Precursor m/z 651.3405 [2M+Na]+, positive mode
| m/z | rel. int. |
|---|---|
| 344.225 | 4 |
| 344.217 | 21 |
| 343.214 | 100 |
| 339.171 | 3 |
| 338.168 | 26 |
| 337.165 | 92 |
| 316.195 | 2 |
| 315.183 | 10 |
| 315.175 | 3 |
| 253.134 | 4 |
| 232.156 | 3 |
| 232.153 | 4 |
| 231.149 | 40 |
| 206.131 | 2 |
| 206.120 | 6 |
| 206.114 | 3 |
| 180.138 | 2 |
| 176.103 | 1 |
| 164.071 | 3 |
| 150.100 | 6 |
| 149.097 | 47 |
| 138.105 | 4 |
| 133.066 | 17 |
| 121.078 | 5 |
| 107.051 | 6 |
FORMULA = C17H22N4O2
PRECURSOR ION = C34H44N8NaO4+
SMILES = N1(Cc2nc(C)no2)CCN(C(=O)c2cc(C)cc(C)c2)CC1
INSTRUMENT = Bruker timsTOF Pro 2
COLLISION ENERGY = 20/40/60 eV combined
CCS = 260.0
